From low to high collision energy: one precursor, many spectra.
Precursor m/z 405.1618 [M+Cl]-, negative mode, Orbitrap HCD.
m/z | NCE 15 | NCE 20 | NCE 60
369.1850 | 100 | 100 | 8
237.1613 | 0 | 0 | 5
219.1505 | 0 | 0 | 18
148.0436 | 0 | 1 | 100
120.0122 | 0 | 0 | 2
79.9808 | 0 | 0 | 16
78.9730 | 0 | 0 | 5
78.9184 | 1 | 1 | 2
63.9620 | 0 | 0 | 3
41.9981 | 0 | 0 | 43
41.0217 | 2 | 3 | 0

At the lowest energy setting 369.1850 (C18H29N2O4S-) is the base peak; at the highest, 148.0436 (C5H10NO2S-) is.
1. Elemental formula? C18H30N2O4S
2. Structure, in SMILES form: O=C(NC1CCC(C(=O)NS(=O)(=O)CC2CCC2)CC1)C1CCCC1
3. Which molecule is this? N-cyclobutylmethanesulfonyl-4-cyclopentaneamidocyclohexane-1-carboxamide
